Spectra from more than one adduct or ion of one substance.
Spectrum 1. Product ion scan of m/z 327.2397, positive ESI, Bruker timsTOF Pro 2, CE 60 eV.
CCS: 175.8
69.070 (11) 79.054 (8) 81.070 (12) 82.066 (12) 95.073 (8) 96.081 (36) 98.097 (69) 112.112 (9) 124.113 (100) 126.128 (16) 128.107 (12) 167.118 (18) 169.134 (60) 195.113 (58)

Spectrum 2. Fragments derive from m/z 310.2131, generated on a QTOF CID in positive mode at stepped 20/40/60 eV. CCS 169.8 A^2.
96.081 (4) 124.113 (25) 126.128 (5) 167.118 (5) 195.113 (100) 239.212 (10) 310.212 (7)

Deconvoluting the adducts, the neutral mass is 326.2324 from 327.2397 as [M+H]+; 326.2324 from 310.2131 as [M+H-NH3]+.
Predicted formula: C16H30N4O3
List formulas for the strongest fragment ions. from the [M+H]+ precursor, 195.113 C10H15N2O2+, 169.134 C9H17N2O+, 124.113 C8H14N+, 98.097 C6H12N+, 96.081 C6H10N+
Canonical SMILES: CC1CN(CC2CCN(C(C)C(=O)NC(N)=O)CC2)CC(C)O1
